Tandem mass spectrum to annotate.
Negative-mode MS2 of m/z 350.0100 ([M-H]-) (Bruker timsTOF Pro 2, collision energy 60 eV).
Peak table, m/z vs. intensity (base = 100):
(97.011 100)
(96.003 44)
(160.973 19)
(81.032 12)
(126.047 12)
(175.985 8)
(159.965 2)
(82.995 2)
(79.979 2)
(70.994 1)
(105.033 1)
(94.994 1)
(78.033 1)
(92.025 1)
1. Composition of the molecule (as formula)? C11H11F2N3O4S2
2. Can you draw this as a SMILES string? Cc1sc(C(=O)O)cc1S(=O)(=O)Nc1ccn(CC(F)F)n1
